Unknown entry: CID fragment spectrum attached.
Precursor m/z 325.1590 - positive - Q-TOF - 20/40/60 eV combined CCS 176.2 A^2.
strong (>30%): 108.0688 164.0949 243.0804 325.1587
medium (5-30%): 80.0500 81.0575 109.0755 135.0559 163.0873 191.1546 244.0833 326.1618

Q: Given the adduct [M+H]+, what is the neutral mass? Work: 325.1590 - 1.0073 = 324.1517 Da.
Formula: C16H24N2O3S, +3.0 ppm, RDBE 6 (one of 39 candidates at 10 ppm).
Here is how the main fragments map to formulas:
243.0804 C10H15N2O3S+, loss of C6H10
191.1546 C12H19N2+, loss of C4H6O3S
164.0949 C9H12N2O+, loss of C7H13O2S
163.0873 C9H11N2O+, loss of C7H14O2S
135.0559 C7H7N2O+, loss of C9H18O2S
108.0688 C6H8N2+, loss of C10H17O3S
Pretty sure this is 1-[2-(cyclohexylimino)-4-methyl-1,2-dihydropyridin-1-yl]-2-methanesulfonylpropan-1-one, C16H24N2O3S, SMILES Cc1ccn(C(=O)C(C)S(C)(=O)=O)c(=NC2CCCCC2)c1.
Mirror-image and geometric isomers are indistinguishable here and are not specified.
